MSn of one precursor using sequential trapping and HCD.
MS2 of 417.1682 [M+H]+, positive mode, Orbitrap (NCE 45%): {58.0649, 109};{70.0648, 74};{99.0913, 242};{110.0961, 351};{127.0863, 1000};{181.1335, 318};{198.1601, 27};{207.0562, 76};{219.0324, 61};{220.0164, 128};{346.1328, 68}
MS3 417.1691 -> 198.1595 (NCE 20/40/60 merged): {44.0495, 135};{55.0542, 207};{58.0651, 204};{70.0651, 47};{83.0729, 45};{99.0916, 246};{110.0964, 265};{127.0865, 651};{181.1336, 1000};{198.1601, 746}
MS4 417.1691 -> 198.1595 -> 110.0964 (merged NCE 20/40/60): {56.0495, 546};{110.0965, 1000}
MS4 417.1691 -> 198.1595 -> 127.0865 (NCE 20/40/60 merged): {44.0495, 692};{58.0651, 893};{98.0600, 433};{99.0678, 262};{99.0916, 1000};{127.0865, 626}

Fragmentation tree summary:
C21H26ClN4O3+ -(C11H6ClNO2)-> C10H20N3O+ -(C3H8N2O)-> C7H12N+
C21H26ClN4O3+ -(C11H6ClNO2)-> C10H20N3O+ -(C4H9N)-> C6H11N2O+
1. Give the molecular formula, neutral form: C21H25ClN4O3
2. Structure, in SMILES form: CN1CCC(N2CCC(NC(=O)Cc3coc(-c4ccc(Cl)cc4)n3)CC2)C1=O
3. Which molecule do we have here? 2-[2-(4-chlorophenyl)-1,3-oxazol-4-yl]-N-[1-(1-methyl-2-oxopyrrolidin-3-yl)piperidin-4-yl]acetamide
